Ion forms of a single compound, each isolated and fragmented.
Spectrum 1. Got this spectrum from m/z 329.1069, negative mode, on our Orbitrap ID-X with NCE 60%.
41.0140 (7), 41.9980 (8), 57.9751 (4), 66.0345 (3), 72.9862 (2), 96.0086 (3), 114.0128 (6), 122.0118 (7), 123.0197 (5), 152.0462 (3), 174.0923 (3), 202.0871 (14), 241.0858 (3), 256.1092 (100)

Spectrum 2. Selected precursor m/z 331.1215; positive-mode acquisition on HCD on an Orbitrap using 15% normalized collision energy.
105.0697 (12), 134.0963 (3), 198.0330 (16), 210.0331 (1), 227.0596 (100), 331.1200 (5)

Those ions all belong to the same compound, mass 330.1142 from 329.1069 as [M-H]-, 330.1142 from 331.1215 as [M+H]+.
FORMULA: C16H18N4O2S
FRAGMENTS: from the [M-H]- precursor, 202.0871 C12H12NO2-; 123.0197 C5H3N2O2-; 114.0128 C3H4N3S-; 96.0086 C4H2NO2-; 41.9980 CNO-
SMILES: n1nc(NC(=O)C2CC(=O)N(C(C)c3ccccc3)C2)sc1C
NAME: N-(5-methyl-1,3,4-thiadiazol-2-yl)-5-oxo-1-(1-phenylethyl)pyrrolidine-3-carboxamide
